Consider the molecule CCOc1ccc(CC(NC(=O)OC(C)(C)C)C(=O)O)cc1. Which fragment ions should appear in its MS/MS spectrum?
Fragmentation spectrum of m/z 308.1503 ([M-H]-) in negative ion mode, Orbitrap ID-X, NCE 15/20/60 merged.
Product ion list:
41.998 12 CNO-
106.042 13 C7H6O-
119.050 3 C8H7O-
191.070 12 C11H11O3-
234.076 100 C12H12NO4-
